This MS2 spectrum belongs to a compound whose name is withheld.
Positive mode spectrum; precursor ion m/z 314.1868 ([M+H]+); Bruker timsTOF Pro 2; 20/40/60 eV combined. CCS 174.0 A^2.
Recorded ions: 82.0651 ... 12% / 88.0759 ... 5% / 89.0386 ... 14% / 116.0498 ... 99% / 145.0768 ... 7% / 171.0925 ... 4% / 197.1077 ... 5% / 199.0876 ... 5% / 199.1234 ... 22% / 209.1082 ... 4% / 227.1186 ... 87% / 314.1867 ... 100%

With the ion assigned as [M+H]+, the free molecule has mass 314.1868 - 1.0073 = 313.1795.
26 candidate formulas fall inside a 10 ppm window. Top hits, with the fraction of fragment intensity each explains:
C18H23N3O2 +1.6 ppm, 100%
C8H21F2N9O2 +2.9 ppm, 57%
C11H20FN9O +6.5 ppm, 99%
Going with C18H23N3O2 here - most fragments fit it, +1.6 ppm off, RDBE 9.
Assign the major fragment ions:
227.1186 C14H15N2O+, loss of morpholine (C4H9NO)
199.1234 C13H15N2+, loss of C5H9NO2
199.0876 C12H11N2O+, loss of C6H13NO
145.0768 C9H9N2+, loss of C9H15NO2
116.0498 C8H6N+, loss of C10H18N2O2
89.0386 C7H5+, loss of C11H19N3O2
82.0651 C5H8N+, loss of C13H16N2O2
Structure: N#Cc1ccccc1CN1CCC(C(=O)N2CCOCC2)CC1 (C18H23N3O2).
